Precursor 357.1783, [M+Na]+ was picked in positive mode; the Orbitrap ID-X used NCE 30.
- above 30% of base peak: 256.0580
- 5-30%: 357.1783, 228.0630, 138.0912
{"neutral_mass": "334.1893", "candidate_formulas": "C16H28F2N2OS (+0.1 ppm), C18H26N2O4 (-0.5 ppm), C18H32ClFS (-1.9 ppm); 14 CHNOPSFCl formulas within 5 ppm", "formula": "C18H26N2O4", "fragments": "256.0580 C12H11NNaO4+, 228.0630 C11H11NNaO3+, 138.0912 C8H12NO+", "class": "Amino acids, peptides, and analogues", "name": "proglumide", "smiles": "CCCN(CCC)C(=O)C(CCC(=O)O)NC(=O)c1ccccc1"}
